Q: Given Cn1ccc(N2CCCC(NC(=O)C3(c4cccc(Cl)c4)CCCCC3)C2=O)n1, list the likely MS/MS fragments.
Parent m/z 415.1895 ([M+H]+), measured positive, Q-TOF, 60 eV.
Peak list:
strong (>30%): 125.016 150.103
medium (5-30%): 81.070 151.031 177.114
weak (<5%): 89.039 98.072 108.055 115.054 116.062
CCS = 198.9
